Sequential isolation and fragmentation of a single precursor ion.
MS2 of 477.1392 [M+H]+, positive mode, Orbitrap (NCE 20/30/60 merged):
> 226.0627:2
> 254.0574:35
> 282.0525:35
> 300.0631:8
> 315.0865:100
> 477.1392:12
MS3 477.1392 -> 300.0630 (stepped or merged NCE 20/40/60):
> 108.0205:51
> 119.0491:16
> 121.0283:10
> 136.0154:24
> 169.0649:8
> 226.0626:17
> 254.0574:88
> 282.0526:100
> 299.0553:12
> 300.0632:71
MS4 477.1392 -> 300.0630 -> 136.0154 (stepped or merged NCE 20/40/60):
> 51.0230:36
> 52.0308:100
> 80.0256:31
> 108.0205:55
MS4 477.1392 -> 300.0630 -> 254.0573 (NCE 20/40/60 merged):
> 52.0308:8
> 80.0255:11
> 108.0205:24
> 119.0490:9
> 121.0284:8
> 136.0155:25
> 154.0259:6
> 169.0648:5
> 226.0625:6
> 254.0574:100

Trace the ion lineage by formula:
C23H25O11+ -(C7H13O5)-> C16H12O6+ -(CH2O2)-> C15H10O4+
1. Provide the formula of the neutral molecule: C23H24O11
2. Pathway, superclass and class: Shikimates and Phenylpropanoids / Flavonoids / Flavones
3. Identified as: Cirsimarin
4. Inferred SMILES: COc1cc2oc(-c3ccc(OC4OC(CO)C(O)C(O)C4O)cc3)cc(=O)c2c(O)c1OC
5. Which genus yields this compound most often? Cirsium
